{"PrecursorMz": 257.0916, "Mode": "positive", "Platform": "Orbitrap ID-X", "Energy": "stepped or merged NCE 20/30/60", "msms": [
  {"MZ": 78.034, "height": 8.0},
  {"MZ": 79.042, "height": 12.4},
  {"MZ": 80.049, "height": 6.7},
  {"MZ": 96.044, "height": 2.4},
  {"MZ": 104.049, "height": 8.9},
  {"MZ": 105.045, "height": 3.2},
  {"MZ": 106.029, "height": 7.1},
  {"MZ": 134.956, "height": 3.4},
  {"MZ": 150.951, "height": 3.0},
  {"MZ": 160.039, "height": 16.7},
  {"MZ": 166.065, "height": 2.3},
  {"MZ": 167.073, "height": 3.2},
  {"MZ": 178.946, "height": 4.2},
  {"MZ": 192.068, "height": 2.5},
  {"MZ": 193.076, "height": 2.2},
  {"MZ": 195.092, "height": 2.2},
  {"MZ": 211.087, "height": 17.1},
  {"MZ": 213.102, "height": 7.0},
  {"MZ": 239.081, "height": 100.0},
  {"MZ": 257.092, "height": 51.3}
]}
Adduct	[M+H]+
Candidate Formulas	C14H12N2O3 (-1.8 ppm), C9H12F4N2O2 (+3.3 ppm), C7H9FN8O2 (+4.2 ppm); 12 CHNOPSFCl formulas within 5 ppm
Formula	C14H12N2O3
Fragments	239.081 C14H11N2O2+, 211.087 C13H11N2O+, 160.039 C9H6NO2+
Smiles	Cc1cccc(C(=O)O)c1NC(=O)c1ccncc1
